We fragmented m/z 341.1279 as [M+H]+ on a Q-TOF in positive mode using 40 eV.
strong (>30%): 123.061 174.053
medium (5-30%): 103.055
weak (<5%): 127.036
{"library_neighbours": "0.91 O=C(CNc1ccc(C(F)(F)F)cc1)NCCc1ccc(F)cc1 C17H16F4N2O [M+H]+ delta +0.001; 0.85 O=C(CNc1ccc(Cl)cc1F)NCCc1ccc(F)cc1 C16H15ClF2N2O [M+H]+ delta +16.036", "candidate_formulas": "C19H20ClF3 (+0.2 ppm), C17H16F4N2O (+2.2 ppm), C16H27Cl2FS (+3.4 ppm), C15H16N8S (-3.6 ppm), C17H22ClFN2S (+8.8 ppm); 72 CHNOPSFCl formulas within 10 ppm", "formula": "C17H16F4N2O", "fragments": "174.053 C8H7F3N+, 123.061 C8H8F+, 103.055 C8H7+", "groups": "amide, aniline nitrogen, benzene ring, trifluoromethyl, aryl fluoride", "smiles": "c1cc(F)ccc1CCNC(=O)CNc1cccc(C(F)(F)F)c1", "name": "N-[2-(4-fluorophenyl)ethyl]-2-{[3-(trifluoromethyl)phenyl]amino}acetamide"}
